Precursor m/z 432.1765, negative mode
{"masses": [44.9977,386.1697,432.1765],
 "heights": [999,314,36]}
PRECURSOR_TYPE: [M+HCOO]-
So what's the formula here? C18H24F3N3O3
Characteristic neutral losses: CH2O2 (formic acid from the adduct) to 386.1697
Predicted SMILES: O=C(NC1CCN(C(=O)c2ccoc2)CC1)C1CCCN(CC(F)(F)F)C1
Which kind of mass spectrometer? Orbitrap ID-X
Collision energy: 15% (normalized)
